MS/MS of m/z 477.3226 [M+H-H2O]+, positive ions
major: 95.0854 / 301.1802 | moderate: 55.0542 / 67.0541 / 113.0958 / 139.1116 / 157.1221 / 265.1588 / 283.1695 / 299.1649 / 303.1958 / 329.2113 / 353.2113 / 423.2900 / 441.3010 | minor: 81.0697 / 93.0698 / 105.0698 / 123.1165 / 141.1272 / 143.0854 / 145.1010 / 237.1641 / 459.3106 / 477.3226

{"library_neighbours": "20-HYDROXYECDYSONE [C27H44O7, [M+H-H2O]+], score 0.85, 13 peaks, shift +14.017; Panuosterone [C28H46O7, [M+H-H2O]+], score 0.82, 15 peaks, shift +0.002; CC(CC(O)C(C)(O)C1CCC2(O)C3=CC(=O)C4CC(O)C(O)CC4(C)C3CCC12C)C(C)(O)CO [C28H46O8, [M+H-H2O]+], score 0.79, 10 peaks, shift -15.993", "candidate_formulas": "C28H50Cl2F2 (+0.3 ppm), C28H46O7 (+3.1 ppm), C26H48F2O4S (+3.5 ppm); 41 CHNOPSFCl formulas within 5 ppm", "formula": "C28H46O7", "fragments": "441.3010 C28H41O4+, 301.1802 C19H25O3+, 283.1695 C19H23O2+, 113.0958 C7H13O+, 95.0854 C7H11+", "np_class": "Terpenoids > Steroids > Ecdysteroids", "groups": "ketone, alcohol, steroid-type tetracycle", "smiles": "CC(CC(O)C(C)(O)C1CCC2(O)C3=CC(=O)C4CC(O)C(O)CC4(C)C3CCC12C)C(C)(C)O", "name": "Makisteron-A", "reported_from": "Taxus cuspidata, Rhaponticum carthamoides, Tinospora hainanensis, Tinospora cordifolia and 9 more", "instrument": "Orbitrap ID-X, MSn scans merged into one pseudo-MS2", "collision_energy": "NCE 20/30/40/60 merged"}
